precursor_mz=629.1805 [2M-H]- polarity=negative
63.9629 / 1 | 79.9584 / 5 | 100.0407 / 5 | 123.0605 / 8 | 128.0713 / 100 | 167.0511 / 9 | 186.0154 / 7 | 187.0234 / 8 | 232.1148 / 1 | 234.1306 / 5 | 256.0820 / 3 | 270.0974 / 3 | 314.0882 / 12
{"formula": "C14H18FNO4S", "smiles": "Cc1ccc(CS(=O)(=O)N(CC(=O)O)C2CCC2)cc1F", "name": "2-[N-cyclobutyl(3-fluoro-4-methylphenyl)methanesulfonamido]acetic acid", "instrument": "Bruker timsTOF Pro 2", "collision_energy": "60 eV", "ccs": "241.2"}
